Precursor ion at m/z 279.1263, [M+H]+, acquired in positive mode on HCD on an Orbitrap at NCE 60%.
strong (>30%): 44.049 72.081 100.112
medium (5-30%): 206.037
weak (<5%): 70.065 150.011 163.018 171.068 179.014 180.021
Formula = C15H19ClN2O
Smiles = C(C)N(CC)CCOc1ccc(Cl)c2cccnc12
Name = 2-((5-Chloroquinolin-8-yl)oxy)-N,N-diethylethan-1-amine
